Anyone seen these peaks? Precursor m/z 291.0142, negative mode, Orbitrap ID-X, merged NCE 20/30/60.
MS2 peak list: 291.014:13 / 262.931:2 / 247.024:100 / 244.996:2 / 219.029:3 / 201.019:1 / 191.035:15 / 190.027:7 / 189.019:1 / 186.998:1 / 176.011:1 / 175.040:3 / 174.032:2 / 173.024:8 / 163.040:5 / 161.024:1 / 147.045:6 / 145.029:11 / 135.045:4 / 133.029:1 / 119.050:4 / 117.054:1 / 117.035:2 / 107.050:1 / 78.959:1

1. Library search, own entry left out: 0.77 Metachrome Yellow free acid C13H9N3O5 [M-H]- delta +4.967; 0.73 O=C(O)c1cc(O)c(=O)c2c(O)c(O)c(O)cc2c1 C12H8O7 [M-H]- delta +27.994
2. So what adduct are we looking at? [M-H]-
3. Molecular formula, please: C13H8O8
4. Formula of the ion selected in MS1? C13H7O8-
5. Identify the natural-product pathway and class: Shikimates and Phenylpropanoids > Coumarins > Isocoumarins
6. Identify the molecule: (1S)-7,8,9-trihydroxy-3,5-dioxo-1,2-dihydrocyclopenta[c]isochromene-1-carboxylic acid
7. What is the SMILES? O=C1CC(C(=O)O)c2c1oc(=O)c1cc(O)c(O)c(O)c21
8. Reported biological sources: Punica granatum, Phyllanthus niruri, Phyllanthus virgatus, Phyllanthus urinaria, among others
